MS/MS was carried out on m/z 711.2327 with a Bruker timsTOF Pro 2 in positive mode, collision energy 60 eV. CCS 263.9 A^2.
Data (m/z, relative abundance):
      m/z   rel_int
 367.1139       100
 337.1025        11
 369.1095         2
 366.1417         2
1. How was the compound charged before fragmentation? [2M+Na]+
2. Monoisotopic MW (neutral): 344.1228
3. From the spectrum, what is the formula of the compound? C15H24N2O3S2
